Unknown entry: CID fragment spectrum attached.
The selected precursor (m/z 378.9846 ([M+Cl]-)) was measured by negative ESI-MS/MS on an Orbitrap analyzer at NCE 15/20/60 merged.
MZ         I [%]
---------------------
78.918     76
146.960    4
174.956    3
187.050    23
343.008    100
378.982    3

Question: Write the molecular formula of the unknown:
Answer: C16H13BrN2O2
Question: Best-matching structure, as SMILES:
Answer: CN1C(=O)Cc2cc(NC(=O)c3cccc(Br)c3)ccc21
